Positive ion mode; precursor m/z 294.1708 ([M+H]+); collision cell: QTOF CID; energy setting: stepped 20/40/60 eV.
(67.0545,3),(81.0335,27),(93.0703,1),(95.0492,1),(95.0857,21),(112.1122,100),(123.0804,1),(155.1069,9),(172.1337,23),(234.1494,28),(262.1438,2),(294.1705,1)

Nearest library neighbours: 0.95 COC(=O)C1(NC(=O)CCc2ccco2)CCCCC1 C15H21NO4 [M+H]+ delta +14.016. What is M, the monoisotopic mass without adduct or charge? 293.1627. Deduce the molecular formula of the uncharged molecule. C16H23NO4. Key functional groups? ester; amide; methoxy; furan. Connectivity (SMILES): COC(=O)C1(NC(=O)CCc2ccco2)CCCCCC1. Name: methyl 1-[3-(furan-2-yl)propanamido]cycloheptane-1-carboxylate.
